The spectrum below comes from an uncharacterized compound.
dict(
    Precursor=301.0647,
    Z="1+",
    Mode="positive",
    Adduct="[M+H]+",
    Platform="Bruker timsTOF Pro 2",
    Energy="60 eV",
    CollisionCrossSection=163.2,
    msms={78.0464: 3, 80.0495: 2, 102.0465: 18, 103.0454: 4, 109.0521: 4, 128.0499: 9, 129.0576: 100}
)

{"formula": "C15H12N2O3S", "smiles": "O=S(=O)(Nc1ccccc1O)c1cccc2ncccc12"}
